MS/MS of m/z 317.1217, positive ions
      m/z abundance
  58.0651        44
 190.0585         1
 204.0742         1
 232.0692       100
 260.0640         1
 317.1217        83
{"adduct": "[M+H]+", "neutral_mass": "316.1147", "candidate_formulas": "C15H21FO4S (-0.1 ppm), C13H15F3N4O2 (-0.9 ppm), C8H16ClF3N8 (+1.8 ppm), C12H19F3O6 (+3.3 ppm), C12H22F2O5S (-3.7 ppm); 27 CHNOPSFCl formulas within 5 ppm", "formula": "C13H15F3N4O2", "fragments": "232.0692 C9H9F3N3O+, 58.0651 C3H8N+", "rdbe": "7", "smiles": "O=C(NC1CC1)C1CN(c2nccc(C(F)(F)F)n2)CCO1", "instrument": "Orbitrap ID-X", "collision_energy": "NCE 20"}
